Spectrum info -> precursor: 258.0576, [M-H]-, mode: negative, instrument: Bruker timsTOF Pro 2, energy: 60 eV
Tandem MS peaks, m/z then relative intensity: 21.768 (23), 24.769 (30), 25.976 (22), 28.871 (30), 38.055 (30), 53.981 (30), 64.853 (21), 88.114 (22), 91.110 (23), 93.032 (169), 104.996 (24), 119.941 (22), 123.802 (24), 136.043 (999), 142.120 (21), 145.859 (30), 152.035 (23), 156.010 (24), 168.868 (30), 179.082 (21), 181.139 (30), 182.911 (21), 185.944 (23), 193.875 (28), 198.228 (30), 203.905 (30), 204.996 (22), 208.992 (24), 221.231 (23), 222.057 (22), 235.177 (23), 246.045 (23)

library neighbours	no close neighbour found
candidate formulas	C8H18ClNO4S (+1.4 ppm), C11H11F2NO4 (-2.8 ppm), C6H17N3O4S2 (-4.5 ppm), C17H9NO2 (+6.0 ppm), C7H13N7S2 (-9.7 ppm); 29 CHNOPSFCl formulas within 10 ppm
formula	C11H11F2NO4
precursor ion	C11H10F2NO4-
